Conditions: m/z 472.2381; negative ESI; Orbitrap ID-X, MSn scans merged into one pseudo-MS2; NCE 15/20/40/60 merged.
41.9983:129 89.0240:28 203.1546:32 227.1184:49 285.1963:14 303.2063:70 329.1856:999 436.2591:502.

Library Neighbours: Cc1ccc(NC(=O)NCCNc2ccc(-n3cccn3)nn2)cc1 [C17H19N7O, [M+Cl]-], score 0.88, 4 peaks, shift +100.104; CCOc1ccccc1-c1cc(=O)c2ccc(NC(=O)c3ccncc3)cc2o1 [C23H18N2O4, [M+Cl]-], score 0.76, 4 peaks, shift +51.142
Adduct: [M+Cl]-
Formula: C26H35N3O3
Fragments: 436.2591 C26H34N3O3-, 329.1856 C19H25N2O3-, 303.2063 C18H27N2O2-, 227.1184 C14H15N2O-, 41.9983 CNO-
Smiles: Cc1ccc(NC(=O)Nc2cc(C3CC3C(=O)O)ccc2N(CC(C)C)CC(C)C)cc1
Name: IDO-IN-4
